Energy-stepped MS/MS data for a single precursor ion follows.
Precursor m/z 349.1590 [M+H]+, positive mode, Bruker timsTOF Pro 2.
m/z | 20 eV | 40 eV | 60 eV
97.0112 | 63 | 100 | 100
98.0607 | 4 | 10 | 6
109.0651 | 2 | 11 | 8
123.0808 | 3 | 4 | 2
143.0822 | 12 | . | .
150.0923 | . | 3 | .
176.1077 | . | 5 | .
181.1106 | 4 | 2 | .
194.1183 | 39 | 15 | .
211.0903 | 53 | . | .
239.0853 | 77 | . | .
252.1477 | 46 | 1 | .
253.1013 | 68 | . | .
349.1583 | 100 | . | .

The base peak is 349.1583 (C18H25N2O3S+) when the collision energy is low and 97.0112 (C5H5S+) when it is high.
Determine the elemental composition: C18H24N2O3S. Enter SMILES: c1csc(CN(C)C(=O)CN2CCOCC2c2ccc(CC)o2)c1. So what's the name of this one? 2-[3-(5-ethylfuran-2-yl)morpholin-4-yl]-N-methyl-N-[(thiophen-2-yl)methyl]acetamide.
